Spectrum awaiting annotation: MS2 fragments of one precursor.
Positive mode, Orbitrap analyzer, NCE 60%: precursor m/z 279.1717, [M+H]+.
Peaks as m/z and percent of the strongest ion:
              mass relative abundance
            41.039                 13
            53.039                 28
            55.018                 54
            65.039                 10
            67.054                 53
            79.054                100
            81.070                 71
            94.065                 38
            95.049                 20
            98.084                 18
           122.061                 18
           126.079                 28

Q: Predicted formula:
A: C15H22N2O3
Q: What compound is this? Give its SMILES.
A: COCC1(c2noc(C3CC3C3CC3)n2)CCOCC1
